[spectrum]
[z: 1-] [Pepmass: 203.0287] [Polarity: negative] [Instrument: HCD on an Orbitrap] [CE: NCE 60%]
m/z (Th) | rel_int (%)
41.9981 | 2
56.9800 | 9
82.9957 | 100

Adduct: [M-H]-
Formula: C10H8N2OS
Smiles: O=C(Nc1cccnc1)c1cccs1
